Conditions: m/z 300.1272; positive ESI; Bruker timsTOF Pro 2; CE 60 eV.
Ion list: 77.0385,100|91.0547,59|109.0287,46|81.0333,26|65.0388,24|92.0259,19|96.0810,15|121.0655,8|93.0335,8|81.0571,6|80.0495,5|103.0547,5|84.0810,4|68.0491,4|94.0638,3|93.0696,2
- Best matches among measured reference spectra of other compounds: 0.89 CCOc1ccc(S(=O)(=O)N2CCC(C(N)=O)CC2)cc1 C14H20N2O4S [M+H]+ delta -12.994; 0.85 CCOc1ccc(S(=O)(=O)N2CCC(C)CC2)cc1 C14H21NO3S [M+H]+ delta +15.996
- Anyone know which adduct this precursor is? [M+H]+
- Assigned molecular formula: C14H21NO4S
- Peak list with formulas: 91.0547 C7H7+; 81.0333 C5H5O+; 77.0385 C6H5+
- Putative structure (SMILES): CCOc1ccc(S(=O)(=O)N2CC(C)C(CO)C2)cc1
